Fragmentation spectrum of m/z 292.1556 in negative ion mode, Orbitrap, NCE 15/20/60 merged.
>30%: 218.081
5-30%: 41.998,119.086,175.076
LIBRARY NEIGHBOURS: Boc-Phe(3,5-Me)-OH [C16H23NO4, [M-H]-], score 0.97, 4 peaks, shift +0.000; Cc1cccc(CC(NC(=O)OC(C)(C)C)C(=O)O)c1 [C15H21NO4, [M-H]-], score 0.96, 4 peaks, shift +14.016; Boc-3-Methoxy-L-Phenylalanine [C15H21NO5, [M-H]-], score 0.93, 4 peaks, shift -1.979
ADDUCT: [M-H]-
NEUTRAL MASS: 293.1627
FORMULA: C16H23NO4
FRAGMENTS: 218.081 C12H12NO3-; 175.076 C11H11O2-; 119.086 C9H11-; 41.998 CNO-
DIAGNOSTIC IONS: 41.998 = cyanate
GROUPS: carboxylic acid; carbamate; benzene ring
SMILES: Cc1cccc(C)c1CC(NC(=O)OC(C)(C)C)C(=O)O
